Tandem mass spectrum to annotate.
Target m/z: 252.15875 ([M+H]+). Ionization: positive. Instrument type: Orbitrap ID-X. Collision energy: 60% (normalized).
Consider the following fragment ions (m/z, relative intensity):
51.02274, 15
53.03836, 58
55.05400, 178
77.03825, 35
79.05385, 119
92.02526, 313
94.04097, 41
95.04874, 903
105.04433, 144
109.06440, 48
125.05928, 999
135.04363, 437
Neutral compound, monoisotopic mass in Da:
251.1521
Anything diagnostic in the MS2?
135.04363 = methylenedioxybenzyl or methoxybenzoyl, 77.03825 = phenyl
What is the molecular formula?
C14H21NO3
Suggested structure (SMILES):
C(O)C(CC(C)C)NC(=O)c1cccc(OC)c1
